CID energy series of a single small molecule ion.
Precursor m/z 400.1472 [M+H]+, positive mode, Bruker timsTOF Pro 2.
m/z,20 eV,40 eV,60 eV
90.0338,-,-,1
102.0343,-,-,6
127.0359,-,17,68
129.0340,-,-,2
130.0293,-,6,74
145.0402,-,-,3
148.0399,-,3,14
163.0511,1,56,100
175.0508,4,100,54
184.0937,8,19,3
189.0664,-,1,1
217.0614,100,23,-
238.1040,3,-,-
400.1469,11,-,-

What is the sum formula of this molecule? C21H19F2N3O3. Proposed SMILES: O=C(CCn1[nH]c(=O)c2ccccc2c1=O)N(Cc1c(F)cccc1F)C1CC1. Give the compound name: N-cyclopropyl-N-[(2,6-difluorophenyl)methyl]-3-(1,4-dioxo-1,2,3,4-tetrahydrophthalazin-2-yl)propanamide.
